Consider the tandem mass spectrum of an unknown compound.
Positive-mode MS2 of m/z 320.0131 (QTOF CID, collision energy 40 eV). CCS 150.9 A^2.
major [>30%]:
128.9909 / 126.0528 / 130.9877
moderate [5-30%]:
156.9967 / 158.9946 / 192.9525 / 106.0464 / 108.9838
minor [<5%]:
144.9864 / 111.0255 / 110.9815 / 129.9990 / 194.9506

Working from [M+H]+: M = 320.0131 - 1.0073 = 319.0058 Da.
formula_candidates=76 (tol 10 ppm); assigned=C10H10ClF4NO2S; error=+0.4 ppm; rdbe=4
Annotated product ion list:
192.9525 C6H3ClFO2S+, loss of C4H8F3N
126.0528 C4H7F3N+, loss of C6H4ClFO2S
108.9838 C6H2Cl+, loss of C4H9F4NO2S
106.0464 C4H6F2N+, loss of C6H5ClF2O2S
Proposed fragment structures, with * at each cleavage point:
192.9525 *S(=O)(=O)c1cc(F)ccc1Cl
126.0528 *N(C)CCC(F)(F)F
108.9838 *c1ccc(Cl)c(*)c1
The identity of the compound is CN(CCC(F)(F)F)S(=O)(=O)c1cc(F)ccc1Cl, formula C10H10ClF4NO2S.
